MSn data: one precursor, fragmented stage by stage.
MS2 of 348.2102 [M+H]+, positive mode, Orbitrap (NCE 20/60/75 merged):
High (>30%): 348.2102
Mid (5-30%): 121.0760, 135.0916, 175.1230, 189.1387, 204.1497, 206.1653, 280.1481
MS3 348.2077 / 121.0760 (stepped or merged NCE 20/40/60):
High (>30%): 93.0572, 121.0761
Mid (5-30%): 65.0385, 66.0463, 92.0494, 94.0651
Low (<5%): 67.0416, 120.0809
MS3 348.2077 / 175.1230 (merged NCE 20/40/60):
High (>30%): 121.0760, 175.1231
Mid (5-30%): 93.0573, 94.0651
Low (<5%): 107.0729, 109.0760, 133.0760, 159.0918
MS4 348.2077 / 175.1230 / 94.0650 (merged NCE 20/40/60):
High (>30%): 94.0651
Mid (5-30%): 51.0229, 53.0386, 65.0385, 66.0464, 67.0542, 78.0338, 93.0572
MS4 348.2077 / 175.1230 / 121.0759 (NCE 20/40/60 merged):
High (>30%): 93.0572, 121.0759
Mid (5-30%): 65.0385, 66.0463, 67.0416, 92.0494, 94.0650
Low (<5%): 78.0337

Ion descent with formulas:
C19H30N3OS+, minus C12H21NOS gives C7H9N2+
C19H30N3OS+, minus C8H15NOS gives C11H15N2+, minus C5H7N gives C6H8N+
C19H30N3OS+, minus C8H15NOS gives C11H15N2+, minus C4H6 gives C7H9N2+
FORMULA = C19H29N3OS
SMILES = N1(c2ccnc(C)c2)CCC(CNC(=O)CSC2CCCC2)CC1
